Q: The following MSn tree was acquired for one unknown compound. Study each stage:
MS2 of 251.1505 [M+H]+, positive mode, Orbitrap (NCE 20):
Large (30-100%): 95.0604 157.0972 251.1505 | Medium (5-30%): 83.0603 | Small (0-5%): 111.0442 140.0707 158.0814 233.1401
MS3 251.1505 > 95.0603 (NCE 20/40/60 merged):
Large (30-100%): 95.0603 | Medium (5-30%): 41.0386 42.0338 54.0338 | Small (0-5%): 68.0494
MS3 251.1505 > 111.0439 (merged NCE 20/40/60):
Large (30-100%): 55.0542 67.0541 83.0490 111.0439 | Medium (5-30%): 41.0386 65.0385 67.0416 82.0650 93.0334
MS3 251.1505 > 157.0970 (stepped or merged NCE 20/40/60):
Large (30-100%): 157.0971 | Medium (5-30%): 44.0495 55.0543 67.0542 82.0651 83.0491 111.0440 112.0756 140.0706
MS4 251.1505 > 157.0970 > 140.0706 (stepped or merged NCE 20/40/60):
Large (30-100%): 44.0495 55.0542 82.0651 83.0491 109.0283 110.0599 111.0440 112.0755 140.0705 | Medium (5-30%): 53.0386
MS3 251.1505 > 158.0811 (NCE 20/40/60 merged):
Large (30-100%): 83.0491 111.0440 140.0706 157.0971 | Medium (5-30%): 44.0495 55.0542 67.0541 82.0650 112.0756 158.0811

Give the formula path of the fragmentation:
C12H19N4O2+ -(C7H12N2O2)-> C5H7N2+
C12H19N4O2+ -(C6H12N4)-> C6H7O2+
C12H19N4O2+ -(C5H6N2)-> C7H13N2O2+ -(H3N)-> C7H10NO2+
- Empirical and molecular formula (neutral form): C12H18N4O2
- Please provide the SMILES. Cc1[nH]cnc1CNC(=O)C12CNCC1COC2
